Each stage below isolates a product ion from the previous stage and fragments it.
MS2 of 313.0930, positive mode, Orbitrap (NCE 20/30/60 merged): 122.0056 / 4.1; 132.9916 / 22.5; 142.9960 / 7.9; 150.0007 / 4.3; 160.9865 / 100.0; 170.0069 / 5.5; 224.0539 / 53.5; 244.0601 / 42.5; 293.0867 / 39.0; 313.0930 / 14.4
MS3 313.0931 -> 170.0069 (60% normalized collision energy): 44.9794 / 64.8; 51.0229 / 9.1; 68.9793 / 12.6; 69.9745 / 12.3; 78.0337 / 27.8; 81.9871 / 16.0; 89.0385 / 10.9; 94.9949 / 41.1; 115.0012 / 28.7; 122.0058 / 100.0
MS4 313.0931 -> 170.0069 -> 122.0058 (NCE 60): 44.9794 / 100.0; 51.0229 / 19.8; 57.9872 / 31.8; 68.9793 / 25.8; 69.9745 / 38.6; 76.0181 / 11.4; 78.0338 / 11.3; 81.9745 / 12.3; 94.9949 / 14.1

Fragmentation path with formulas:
C13H15F2N4OS+ -(C6H10FN3)-> C7H5FNOS+ -(CHFO)-> C6H4NS+
1. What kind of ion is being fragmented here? [M+H]+
2. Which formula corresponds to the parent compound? C13H14F2N4OS
3. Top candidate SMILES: O=C(c1ccsc1C(F)F)N1CCCC(n2cncn2)C1
